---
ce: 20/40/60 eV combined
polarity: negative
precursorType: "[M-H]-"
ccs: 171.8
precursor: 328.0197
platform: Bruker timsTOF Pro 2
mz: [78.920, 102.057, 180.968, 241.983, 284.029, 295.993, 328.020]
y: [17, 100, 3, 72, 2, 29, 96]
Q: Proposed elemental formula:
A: C13H16BrNO4
Q: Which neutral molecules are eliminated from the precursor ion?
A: CH4O (methanol) to 295.993
Q: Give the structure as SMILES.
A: C(CC(=O)O)(NC(=O)CCOC)c1ccc(Br)cc1
